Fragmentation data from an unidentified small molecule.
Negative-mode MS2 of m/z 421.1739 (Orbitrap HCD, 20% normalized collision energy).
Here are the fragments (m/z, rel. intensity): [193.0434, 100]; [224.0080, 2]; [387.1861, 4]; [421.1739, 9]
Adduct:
[M-H]-
What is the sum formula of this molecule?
C20H30N4O2S2
Structure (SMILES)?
Cc1sc2nc(CSC(C)C(=O)NCCN3CCCC(C)C3)[nH]c(=O)c2c1C
